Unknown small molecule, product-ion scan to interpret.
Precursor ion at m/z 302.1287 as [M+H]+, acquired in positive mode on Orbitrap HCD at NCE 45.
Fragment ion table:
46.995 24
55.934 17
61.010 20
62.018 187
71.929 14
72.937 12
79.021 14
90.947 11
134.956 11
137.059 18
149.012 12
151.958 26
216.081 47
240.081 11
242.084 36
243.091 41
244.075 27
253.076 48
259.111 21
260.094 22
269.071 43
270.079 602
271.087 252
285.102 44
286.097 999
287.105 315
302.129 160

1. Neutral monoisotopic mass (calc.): 301.1215
2. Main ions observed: 287.105 C18H13N3O+, 286.097 C18H12N3O+, 271.087 C18H11N2O+, 270.079 C18H10N2O+, 253.076 C18H9N2+
3. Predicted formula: C19H15N3O
4. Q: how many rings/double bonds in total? 14
5. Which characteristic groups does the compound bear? methoxy, aniline nitrogen, nitrile, benzene ring, pyridine
6. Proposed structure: COc1nc(N)c(C#N)c(-c2ccccc2)c1-c1ccccc1
